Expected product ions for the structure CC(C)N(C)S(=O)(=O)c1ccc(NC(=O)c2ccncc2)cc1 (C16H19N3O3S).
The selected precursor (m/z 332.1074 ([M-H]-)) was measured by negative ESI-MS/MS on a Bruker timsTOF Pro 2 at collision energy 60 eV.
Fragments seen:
strong (>30%): 78.0359 [C5H4N-] 118.0301 [C7H4NO-] 196.0645 [C12H8N2O-]
medium (5-30%): 89.0276 [C6H3N-] 90.0348 [C6H4N-] 117.0223 [C7H3NO-] 134.0248
weak (<5%): 195.0565 [C12H7N2O-]
